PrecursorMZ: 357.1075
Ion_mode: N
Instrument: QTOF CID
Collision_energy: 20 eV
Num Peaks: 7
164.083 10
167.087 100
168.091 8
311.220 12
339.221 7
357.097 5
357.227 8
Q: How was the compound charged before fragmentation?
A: [M-H]-
Q: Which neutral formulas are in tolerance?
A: C22H18N2OS (+2.2 ppm), C14H22F4N2S2 (-3.6 ppm), C12H21F6O3P (+4.3 ppm); 101 CHNOPSFCl formulas within 10 ppm
Q: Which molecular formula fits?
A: C22H18N2OS
Q: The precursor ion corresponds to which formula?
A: C22H17N2OS-
Q: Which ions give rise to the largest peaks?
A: 167.087 C13H11-
Q: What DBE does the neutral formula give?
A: 15
Q: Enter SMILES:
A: O=C(NCc1nc2ccccc2s1)C(c1ccccc1)c1ccccc1
